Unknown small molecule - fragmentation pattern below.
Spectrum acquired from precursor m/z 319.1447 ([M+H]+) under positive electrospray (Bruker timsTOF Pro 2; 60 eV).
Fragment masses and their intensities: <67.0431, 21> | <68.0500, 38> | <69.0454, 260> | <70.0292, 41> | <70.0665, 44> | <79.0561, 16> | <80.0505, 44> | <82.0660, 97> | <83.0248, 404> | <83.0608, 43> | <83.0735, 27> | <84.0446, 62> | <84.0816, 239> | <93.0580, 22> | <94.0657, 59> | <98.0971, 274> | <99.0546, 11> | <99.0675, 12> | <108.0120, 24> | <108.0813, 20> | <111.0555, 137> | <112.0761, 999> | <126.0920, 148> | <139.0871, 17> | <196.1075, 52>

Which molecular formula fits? C12H22N4O4S. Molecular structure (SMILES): Cc1noc(C2CN(CCS(=O)(=O)N(C)C)CC(C)O2)n1.
